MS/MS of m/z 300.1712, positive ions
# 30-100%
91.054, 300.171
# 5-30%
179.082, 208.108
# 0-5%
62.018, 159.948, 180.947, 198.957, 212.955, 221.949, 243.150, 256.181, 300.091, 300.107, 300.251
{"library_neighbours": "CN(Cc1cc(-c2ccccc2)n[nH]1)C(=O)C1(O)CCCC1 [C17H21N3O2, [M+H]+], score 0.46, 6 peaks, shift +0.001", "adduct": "[M+H]+", "neutral_mass": "299.1634", "candidate_formulas": "C9H23ClFN7O (+0.9 ppm), C17H21N3O2 (+1.8 ppm), C14H22FN3O3 (-2.0 ppm), C15H26NO3P (-3.7 ppm), C16H26ClNO2 (-4.3 ppm); 12 CHNOPSFCl formulas within 5 ppm", "formula": "C17H21N3O2", "fragments": "208.108 C10H14N3O2+, 179.082 C9H11N2O2+, 91.054 C7H7+", "rdbe": "9", "smiles": "Cn1c(=O)cc(N2CCCCC2)n(Cc2ccccc2)c1=O", "instrument": "Orbitrap ID-X", "collision_energy": "NCE 20%"}
